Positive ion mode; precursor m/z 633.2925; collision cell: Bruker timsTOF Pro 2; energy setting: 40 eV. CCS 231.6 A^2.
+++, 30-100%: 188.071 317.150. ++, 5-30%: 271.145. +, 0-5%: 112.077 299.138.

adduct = [2M+H]+
neutral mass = 316.1423
formula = C17H20N2O4
fragments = 317.150 C17H21N2O4+, 271.145 C16H19N2O2+, 188.071 C11H10NO2+
name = 3-methyl-1-[3-(2-oxopyrrolidin-1-yl)benzoyl]pyrrolidine-3-carboxylic acid
smiles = CC1(C(=O)O)CCN(C(=O)c2cccc(N3CCCC3=O)c2)C1
